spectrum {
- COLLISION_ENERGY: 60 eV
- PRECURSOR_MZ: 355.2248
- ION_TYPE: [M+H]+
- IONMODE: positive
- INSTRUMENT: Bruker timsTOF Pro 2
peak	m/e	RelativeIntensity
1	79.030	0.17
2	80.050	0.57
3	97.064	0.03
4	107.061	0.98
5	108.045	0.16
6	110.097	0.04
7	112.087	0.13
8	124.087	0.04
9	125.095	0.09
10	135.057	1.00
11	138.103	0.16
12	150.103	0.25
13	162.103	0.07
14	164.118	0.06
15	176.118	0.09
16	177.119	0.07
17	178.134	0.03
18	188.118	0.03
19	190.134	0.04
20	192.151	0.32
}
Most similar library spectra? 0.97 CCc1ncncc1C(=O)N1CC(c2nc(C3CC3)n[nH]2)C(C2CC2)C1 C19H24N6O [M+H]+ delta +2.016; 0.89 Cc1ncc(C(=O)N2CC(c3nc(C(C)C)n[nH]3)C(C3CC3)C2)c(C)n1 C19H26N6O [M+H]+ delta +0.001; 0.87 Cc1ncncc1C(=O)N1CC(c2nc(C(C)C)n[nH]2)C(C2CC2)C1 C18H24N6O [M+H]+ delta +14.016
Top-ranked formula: C19H26N6O
Assign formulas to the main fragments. 135.057 C7H7N2O+, 107.061 C6H7N2+, 80.050 C5H6N+
Identify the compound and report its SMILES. CCc1ncncc1C(=O)N1CC(c2nc(C(C)C)n[nH]2)C(C2CC2)C1
